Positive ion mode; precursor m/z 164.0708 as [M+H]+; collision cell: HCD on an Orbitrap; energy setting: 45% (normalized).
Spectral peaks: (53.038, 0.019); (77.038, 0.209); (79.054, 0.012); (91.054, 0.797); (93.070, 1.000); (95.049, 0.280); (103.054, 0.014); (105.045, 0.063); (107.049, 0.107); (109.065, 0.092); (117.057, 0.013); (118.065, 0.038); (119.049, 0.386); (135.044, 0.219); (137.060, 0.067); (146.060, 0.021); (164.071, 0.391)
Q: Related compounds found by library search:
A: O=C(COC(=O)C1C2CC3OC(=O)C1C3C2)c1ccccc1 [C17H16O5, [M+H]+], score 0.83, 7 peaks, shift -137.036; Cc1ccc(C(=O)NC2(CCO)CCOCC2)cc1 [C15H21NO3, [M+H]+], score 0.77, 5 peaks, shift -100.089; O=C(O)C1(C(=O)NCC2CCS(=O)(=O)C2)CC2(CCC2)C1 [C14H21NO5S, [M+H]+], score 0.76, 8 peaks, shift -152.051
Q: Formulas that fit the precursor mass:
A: C9H9NO2 (+1.2 ppm)
Q: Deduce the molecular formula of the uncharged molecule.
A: C9H9NO2
Q: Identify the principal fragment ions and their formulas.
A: 119.049 C8H7O+, 93.070 C7H9+, 91.054 C7H7+
Q: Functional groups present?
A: carboxylic acid; secondary amine; benzene ring
Q: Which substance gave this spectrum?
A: Isoindoline-5-carboxylic acid
Q: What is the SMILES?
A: O=C(O)c1ccc2c(c1)CNC2
